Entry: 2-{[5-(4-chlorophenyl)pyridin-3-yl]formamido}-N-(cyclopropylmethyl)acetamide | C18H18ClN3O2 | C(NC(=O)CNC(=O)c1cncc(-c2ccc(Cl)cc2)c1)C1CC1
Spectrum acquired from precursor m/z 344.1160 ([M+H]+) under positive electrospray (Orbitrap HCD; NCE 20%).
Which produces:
55.0542 10
72.0806 44
216.0211 38
245.0477 100
273.0428 58
344.1159 41
